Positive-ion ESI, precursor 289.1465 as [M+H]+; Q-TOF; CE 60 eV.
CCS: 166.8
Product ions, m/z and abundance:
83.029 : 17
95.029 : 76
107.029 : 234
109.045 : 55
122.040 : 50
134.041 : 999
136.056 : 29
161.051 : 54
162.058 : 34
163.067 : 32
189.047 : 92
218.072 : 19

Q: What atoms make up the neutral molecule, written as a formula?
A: C15H17FN4O
Q: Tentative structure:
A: NCC1CCN(C(=O)c2cncn2-c2ccc(F)cc2)C1
Q: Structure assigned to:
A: 1-{1-[1-(4-fluorophenyl)-1H-imidazole-5-carbonyl]pyrrolidin-3-yl}methanamine
